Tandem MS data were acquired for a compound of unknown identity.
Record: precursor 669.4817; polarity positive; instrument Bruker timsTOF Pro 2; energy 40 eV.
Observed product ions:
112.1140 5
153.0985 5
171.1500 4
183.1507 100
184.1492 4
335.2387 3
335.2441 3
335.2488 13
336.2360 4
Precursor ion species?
[2M+H]+
Which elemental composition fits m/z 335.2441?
C18H31N4O2+
Based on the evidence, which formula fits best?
C18H30N4O2
Connectivity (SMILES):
CC1CCN(C(=O)C(C)NCC2CCOC2c2cnn(C)c2)CC1
